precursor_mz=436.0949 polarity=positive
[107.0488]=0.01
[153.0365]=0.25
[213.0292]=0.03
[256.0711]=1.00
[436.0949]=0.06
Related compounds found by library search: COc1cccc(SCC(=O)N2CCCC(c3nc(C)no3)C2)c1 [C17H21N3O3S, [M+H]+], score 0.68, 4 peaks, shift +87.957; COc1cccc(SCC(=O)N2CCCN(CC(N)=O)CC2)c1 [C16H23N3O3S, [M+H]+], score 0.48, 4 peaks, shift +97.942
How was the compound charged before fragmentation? [M+H]+
Formulas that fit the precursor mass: C20H19F2N3O2S2 (-2.4 ppm), C25H14ClN5O (-2.4 ppm), C31H11F2N (+3.8 ppm); 138 CHNOPSFCl formulas within 5 ppm
Proposed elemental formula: C20H19F2N3O2S2
The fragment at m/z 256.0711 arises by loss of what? C9H8O2S
Canonical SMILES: COc1ccc(SCC(=O)N2CCN(c3nc4c(F)cc(F)cc4s3)CC2)cc1
Instrument: Orbitrap ID-X
Which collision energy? 30% (normalized)
